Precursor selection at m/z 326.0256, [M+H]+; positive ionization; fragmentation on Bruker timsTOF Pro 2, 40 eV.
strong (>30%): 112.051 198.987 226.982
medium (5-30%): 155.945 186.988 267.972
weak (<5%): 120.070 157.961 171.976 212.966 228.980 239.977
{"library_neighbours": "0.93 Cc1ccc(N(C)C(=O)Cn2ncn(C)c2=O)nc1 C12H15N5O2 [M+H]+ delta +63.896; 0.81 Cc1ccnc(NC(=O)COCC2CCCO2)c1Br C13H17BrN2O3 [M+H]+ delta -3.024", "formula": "C11H12BrN5O2", "fragments": "226.982 C8H8BrN2O+, 198.987 C7H8BrN2+, 112.051 C4H6N3O+", "smiles": "CN(C(=O)Cn1ncn(C)c1=O)c1cc(Br)ccn1", "name": "N-(4-bromopyridin-2-yl)-N-methyl-2-(4-methyl-5-oxo-4,5-dihydro-1H-1,2,4-triazol-1-yl)acetamide"}
